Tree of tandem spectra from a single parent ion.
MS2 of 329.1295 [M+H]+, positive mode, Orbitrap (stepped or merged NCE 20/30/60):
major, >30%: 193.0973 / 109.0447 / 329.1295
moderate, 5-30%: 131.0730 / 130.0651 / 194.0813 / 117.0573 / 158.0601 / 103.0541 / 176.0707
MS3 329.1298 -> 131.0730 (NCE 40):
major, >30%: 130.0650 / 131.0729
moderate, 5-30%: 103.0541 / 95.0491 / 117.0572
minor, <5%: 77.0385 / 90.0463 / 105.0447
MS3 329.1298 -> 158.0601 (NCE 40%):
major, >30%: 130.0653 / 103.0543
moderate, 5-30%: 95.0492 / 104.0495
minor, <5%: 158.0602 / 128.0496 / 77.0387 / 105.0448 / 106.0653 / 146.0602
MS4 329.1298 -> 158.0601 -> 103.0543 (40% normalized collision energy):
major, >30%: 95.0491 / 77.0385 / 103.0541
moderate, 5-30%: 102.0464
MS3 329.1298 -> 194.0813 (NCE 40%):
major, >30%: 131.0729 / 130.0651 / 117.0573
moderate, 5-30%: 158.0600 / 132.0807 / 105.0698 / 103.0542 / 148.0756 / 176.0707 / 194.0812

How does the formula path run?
C18H18FN2O3+ -(C9H9FNO3)-> C9H9N+
C18H18FN2O3+ -(C8H10FNO2)-> C10H8NO+ -(C2HNO)-> C8H7+
FORMULA	C18H17FN2O3
SMILES	O=C(Cc1ccc(F)cc1)NCc1ccc(C(=O)O)c(C2CC2)n1
